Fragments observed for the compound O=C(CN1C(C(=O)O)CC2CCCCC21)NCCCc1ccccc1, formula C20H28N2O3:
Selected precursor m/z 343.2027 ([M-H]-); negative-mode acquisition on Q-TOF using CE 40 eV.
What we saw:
**+++ [30-100%]** 164.108 [C10H14NO-], 299.213 [C19H27N2O-], 343.201 [C20H27N2O3-]
**++ [5-30%]** 166.087 [C9H12NO2-], 176.108 [C11H14NO-], 180.103 [C10H14NO2-], 181.135 [C10H17N2O-], 191.119 [C11H15N2O-], 207.114 [C11H15N2O2-], 213.103 [C13H13N2O-], 283.178 [C18H23N2O-], 297.196 [C19H25N2O-], 325.191 [C20H25N2O2-]
**+ [0-5%]** 82.029 [C4H4NO-], 95.024 [C4H3N2O-], 97.040 [C4H5N2O-], 179.117 [C10H15N2O-], 203.121
Ion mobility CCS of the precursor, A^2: 256.4
